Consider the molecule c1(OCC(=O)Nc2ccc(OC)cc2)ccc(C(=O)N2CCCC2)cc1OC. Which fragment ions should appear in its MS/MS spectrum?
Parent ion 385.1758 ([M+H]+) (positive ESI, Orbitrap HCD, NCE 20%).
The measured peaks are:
98.0600,0.178
136.0757,0.187
222.1127,0.185
234.1129,0.103
262.1080,0.047
314.1026,0.073
385.1758,1.000
